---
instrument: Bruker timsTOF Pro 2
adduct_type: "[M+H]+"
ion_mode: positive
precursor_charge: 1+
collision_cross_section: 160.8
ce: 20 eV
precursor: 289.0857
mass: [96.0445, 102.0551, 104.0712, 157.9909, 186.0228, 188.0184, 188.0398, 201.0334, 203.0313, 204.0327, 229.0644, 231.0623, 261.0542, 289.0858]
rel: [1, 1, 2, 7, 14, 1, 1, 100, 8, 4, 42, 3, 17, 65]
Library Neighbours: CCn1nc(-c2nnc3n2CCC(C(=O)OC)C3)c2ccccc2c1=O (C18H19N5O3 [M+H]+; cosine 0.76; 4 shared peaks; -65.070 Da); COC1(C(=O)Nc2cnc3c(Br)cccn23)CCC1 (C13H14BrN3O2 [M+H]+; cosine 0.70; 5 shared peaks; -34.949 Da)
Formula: C11H16N2O5S
Fragments: 261.0542 C9H13N2O5S+, 229.0644 C9H13N2O3S+, 201.0334 C7H9N2O3S+, 186.0228 C7H8NO3S+, 157.9909 C5H4NO3S+
Groups: carboxylic acid; sulfonamide; pyridine
Smiles: CCOc1ccc(S(=O)(=O)N(C)CCC(=O)O)cn1
